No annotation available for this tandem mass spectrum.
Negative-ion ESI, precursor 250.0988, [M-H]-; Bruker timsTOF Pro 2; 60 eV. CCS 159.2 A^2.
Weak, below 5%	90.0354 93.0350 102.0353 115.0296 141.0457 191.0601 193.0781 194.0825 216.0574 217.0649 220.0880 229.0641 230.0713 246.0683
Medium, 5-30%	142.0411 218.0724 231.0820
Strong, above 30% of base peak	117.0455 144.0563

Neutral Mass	251.1059
Precursor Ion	C15H12N3O-
Fragments	220.0880 C14H10N3-; 218.0724 C14H8N3-; 144.0563 C8H6N3-; 142.0411 C8H4N3-; 90.0354 C6H4N-
Neutral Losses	CH2O (formaldehyde) to 220.0880
Formula	C15H13N3O
Rdbe	11
Groups	alcohol; aniline nitrogen; benzene ring; pyrimidine
Smiles	OCc1cccc(Nc2ncnc3ccccc23)c1
